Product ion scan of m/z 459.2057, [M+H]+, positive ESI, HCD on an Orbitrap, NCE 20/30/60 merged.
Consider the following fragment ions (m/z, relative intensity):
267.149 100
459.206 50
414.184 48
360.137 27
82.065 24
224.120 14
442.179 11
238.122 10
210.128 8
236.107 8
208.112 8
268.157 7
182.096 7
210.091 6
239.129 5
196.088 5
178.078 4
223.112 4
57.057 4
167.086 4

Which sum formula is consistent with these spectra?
C23H30N4O4S
Canonical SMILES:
CCc1ccc(-c2nn(C)c(=O)c3c2CCCC3)cc1S(=O)(=O)N1CCC(C(N)=O)CC1
